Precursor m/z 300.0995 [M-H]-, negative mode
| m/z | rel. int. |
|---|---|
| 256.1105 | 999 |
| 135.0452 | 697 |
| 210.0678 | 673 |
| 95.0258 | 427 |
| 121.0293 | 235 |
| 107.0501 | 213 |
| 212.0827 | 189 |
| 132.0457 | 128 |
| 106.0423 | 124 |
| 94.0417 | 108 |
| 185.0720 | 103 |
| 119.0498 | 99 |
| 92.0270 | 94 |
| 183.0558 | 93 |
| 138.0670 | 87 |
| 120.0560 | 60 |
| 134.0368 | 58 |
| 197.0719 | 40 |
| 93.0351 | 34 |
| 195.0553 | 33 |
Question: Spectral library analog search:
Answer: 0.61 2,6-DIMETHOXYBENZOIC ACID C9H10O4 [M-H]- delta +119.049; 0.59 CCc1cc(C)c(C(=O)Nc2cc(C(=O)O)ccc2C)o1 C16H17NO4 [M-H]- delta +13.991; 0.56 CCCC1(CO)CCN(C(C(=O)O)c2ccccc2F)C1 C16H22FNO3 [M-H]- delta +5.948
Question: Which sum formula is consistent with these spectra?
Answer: C15H15N3O4
Question: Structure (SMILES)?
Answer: O=C(O)c1cnc(N2CCOC(c3cccc(O)c3)C2)cn1
Question: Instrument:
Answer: Bruker timsTOF Pro 2
Question: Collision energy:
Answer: 40 eV
Question: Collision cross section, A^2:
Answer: 163.1
